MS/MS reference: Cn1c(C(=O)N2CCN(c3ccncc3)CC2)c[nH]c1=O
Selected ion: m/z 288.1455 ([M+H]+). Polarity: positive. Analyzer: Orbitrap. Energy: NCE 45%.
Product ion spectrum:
164.1184	100	C9H14N3+
121.0761	63	C7H9N2+
194.0926	47	C9H12N3O2+
288.1460	44	C14H18N5O2+
70.0651	41	C4H8N+
125.0346	32	C5H5N2O2+
95.0603	18	C5H7N2+
152.0819	17	C7H10N3O+
